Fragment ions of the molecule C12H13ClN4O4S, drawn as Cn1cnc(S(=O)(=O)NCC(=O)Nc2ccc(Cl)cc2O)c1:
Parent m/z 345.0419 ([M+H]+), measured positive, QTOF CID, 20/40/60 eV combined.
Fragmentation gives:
+++ (over 30%): 82.0523 [C4H6N2+], 83.0600 [C4H7N2+], 145.0070 [C4H5N2O2S+], 174.0335 [C5H8N3O2S+], 345.0424 [C12H14ClN4O4S+]
++ (5 to 30%): 81.0444 [C4H5N2+], 129.0121 [C4H5N2OS+], 147.0226 [C4H7N2O2S+], 163.0170, 327.0324 [C12H12ClN4O3S+]
+ (up to 5%): 97.0394, 114.0108 [C5H5ClN+], 142.0058 [C6H5ClNO+], 143.0124, 144.0211 [C6H7ClNO+], 154.0060 [C7H5ClNO+], 166.0070
